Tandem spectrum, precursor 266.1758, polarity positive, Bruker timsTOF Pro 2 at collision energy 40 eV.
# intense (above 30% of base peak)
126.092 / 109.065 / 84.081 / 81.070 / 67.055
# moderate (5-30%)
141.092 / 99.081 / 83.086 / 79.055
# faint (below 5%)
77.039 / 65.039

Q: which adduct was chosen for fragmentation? [M+H]+
What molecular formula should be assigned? C15H23NO3
Compound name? methyl 2-{1-[2-(cyclopent-2-en-1-yl)acetamido]cyclopentyl}acetate
Write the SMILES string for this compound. COC(=O)CC1(NC(=O)CC2C=CCC2)CCCC1
